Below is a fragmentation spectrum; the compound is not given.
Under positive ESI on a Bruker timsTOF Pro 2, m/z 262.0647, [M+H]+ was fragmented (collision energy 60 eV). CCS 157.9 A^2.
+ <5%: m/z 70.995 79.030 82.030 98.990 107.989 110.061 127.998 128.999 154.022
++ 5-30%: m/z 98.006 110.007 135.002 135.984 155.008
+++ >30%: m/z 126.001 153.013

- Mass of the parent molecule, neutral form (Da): 261.0572
- Give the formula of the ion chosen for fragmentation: C12H12N3O2S+
- Fragment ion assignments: 153.013 C6H5N2OS+; 135.984 C6H2NOS+; 135.002 C6H3N2S+; 82.030 C4H4NO+
- The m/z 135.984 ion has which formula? C6H2NOS+
- Going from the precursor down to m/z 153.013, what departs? C6H7NO
- What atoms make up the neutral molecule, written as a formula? C12H11N3O2S
- Note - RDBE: 9
- List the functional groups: amide, thiophene, pyrimidine, alkyne
- Assigned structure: C#CCNC(=O)CCn1cnc2sccc2c1=O
